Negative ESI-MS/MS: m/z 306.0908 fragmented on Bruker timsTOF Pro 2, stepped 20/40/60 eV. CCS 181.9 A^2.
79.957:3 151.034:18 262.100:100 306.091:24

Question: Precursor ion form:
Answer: [M-H]-
Question: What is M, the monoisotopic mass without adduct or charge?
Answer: 307.0975
Question: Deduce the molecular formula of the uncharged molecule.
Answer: C16H18ClNO3
Question: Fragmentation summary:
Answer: 262.100 C15H17ClNO-, 151.034 C9H8Cl-
Question: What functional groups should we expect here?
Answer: carboxylic acid, amide, benzene ring, pyrrolidine, aryl chloride
Question: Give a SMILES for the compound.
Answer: O=C(O)CC1CCCN1C(=O)C1(c2ccc(Cl)cc2)CC1
